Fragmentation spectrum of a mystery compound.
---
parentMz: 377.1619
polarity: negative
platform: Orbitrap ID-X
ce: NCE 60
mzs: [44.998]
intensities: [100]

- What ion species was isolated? [M+HCOO]-
- Exact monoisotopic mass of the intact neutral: 332.1637
- What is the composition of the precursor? C21H21N4O3-
- Write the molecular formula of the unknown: C20H20N4O
- Calc. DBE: 13
- Predicted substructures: amide, benzene ring, indole, imidazole
- What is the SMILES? c12ccccc1n(C)cc2C(=O)NCCc1nc2ccccc2n1C
